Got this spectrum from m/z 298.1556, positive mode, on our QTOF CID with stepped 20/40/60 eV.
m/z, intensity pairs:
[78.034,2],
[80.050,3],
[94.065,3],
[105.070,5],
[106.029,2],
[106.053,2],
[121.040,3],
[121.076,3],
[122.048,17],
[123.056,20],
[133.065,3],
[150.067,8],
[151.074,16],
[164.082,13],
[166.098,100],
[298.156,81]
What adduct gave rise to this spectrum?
[M+H]+
Which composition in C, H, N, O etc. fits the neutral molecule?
C17H19N3O2
SMILES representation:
CN(C)c1cc(C(=O)NC2CCOc3ccccc32)ccn1
